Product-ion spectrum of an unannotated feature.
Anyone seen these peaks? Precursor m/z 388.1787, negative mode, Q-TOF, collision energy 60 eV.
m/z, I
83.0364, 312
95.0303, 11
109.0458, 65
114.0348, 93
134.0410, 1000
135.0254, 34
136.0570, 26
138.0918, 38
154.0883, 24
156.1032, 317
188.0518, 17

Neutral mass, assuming [M-H]-: 388.1787 + 1.0073 = 389.1860 Da.
Mass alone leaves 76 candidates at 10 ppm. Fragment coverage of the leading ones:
C19H24FN5O3 -0.9 ppm, 100%
C14H25ClFN9O +1.3 ppm, 99%
C13H25FN9O2P +1.8 ppm, 100%
C16H25F2N5O4 -3.8 ppm, 99%
Equal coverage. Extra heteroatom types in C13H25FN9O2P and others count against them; C19H24FN5O3 stands (-0.9 ppm, RDBE 10).
So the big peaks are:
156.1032 C8H14NO2-, loss of C11H9FN4O
138.0918 C8H12NO-, loss of C11H11FN4O2
134.0410 C8H5FN-, loss of C11H18N4O3
109.0458 C7H6F-, loss of C12H17N5O3
83.0364 C2H3N4-, loss of C17H20FNO3
Answer: C19H24FN5O3, C1CC(CCC(=O)O)CN(C(=O)C(Cc2ccc(F)cc2)n2nnnc2C)C1
